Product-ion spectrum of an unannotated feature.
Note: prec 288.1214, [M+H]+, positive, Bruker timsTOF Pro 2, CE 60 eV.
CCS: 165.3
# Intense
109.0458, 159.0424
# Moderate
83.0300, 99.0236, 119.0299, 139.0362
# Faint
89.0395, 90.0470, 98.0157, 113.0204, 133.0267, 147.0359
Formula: C14H16F3NO2
Substructures: carboxylic acid, tertiary amine, benzene ring, piperidine, trifluoromethyl
2D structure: c1ccc(C(F)(F)F)cc1CN1CCCC(C(=O)O)C1
